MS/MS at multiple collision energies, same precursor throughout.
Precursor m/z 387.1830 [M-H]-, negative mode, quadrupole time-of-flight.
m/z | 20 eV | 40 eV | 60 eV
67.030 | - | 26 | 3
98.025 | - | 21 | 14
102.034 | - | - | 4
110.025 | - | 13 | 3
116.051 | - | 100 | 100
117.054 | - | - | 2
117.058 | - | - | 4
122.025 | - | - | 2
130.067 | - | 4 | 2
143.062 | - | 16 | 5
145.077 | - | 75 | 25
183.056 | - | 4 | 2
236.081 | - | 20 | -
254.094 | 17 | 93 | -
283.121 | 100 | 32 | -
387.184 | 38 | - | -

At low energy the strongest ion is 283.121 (C15H15N4O2-), but at high energy 116.051 (C8H6N-) outgrows it.
1. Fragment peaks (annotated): 283.121 C15H15N4O2-; 254.094 C14H12N3O2-; 145.077 C9H9N2-; 143.062 C9H7N2-; 116.051 C8H6N-; 110.025 C5H4NO2-; 98.025 C4H4NO2-; 67.030 C3H3N2-
2. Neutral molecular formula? C23H24N4O2
3. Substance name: 5-oxo-1-(2-phenylethyl)-N-{[2-(1H-pyrazol-1-yl)phenyl]methyl}pyrrolidine-3-carboxamide
4. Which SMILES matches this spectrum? O=C(NCc1ccccc1-n1cccn1)C1CC(=O)N(CCc2ccccc2)C1
